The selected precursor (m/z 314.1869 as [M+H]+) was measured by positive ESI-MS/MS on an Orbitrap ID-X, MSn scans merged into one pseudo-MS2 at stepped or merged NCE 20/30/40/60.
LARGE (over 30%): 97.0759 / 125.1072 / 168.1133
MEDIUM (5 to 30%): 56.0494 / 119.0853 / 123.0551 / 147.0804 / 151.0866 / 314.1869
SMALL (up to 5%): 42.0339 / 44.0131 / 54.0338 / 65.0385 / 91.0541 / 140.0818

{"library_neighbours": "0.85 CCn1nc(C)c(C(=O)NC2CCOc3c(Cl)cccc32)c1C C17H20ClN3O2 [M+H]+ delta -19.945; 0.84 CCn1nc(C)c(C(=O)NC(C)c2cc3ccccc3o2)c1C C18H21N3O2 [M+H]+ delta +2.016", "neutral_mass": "313.1790", "formula": "C18H23N3O2", "fragments": "168.1133 C8H14N3O+; 151.0866 C8H11N2O+; 125.1072 C7H13N2+; 123.0551 C6H7N2O+; 97.0759 C5H9N2+", "diagnostic_ions": "91.0541 = benzyl/tropylium", "rdbe": "9", "groups": "amide; benzene ring; pyrazole", "smiles": "CCn1nc(C)c(C(=O)NC2COc3c2ccc(C)c3C)c1C"}
